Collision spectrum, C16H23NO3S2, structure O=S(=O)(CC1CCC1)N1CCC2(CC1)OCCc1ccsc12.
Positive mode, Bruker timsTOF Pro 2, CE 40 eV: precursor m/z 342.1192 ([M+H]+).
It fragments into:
111.0268 / 48 (C6H7S+);
123.0271 / 38 (C7H7S+);
125.0427 / 12 (C7H9S+);
135.0271 / 13 (C8H7S+);
147.0271 / 15 (C9H7S+);
147.0814 / 13;
152.0536 / 100 (C8H10NS+);
163.0585 / 36 (C10H11S+)
